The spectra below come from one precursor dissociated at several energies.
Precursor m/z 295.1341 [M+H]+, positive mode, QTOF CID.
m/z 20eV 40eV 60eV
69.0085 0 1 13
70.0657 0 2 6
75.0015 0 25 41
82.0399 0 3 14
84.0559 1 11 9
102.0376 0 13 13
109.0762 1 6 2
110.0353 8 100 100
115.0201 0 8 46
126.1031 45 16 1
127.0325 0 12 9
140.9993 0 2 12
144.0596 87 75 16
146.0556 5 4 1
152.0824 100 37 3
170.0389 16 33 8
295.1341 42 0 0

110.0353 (C4H4N3O+) becomes the base peak at high energy, while 152.0824 (C7H10N3O+) holds that role at low energy.
- Dominant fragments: 170.0389 C6H8N3OS+, 152.0824 C7H10N3O+, 144.0596 C5H10N3S+, 127.0325 C5H7N2S+, 126.1031 C6H12N3+, 110.0353 C4H4N3O+, 84.0559 C3H6N3+, 82.0399 C3H4N3+
- Deduce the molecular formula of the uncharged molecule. C12H18N6OS
- Name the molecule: 3-(5-propyl-1,3,4-thiadiazol-2-yl)-1-(1-propyl-1H-pyrazol-4-yl)urea
- Candidate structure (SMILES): CCCc1nnc(NC(=O)Nc2cnn(CCC)c2)s1
